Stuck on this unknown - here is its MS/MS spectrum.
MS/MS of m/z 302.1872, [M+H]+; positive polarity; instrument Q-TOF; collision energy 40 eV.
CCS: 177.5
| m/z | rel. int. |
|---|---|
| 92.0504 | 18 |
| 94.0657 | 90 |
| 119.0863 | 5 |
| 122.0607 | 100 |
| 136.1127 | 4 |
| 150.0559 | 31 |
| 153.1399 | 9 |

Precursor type [M+H]+; M(neutral) = 302.1872 - 1.0073 = 301.1799 Da.
Considering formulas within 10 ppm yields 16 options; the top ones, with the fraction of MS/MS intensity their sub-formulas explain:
C14H24FN3O3 -0.8 ppm, 88%
C17H23N3O2 +3.0 ppm, 100%
C10H20FN9O +8.1 ppm, 88%
C14H27N3O2S -8.2 ppm, 88%
Going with C17H23N3O2 here - most fragments fit it, +3.0 ppm off, RDBE 8.
Here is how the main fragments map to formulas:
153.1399 C9H17N2+, loss of C8H7NO2
122.0607 C7H8NO+, loss of C10H16N2O
94.0657 C6H8N+, loss of C11H16N2O2
92.0504 C6H6N+, loss of C11H18N2O2
Give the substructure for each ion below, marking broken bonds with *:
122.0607 *Cn1ccc(C)cc1=O
Answer: C17H23N3O2, n1c(C2CC(C)CC(C)C2)noc1Cn1ccc(C)cc1=O
Mirror-image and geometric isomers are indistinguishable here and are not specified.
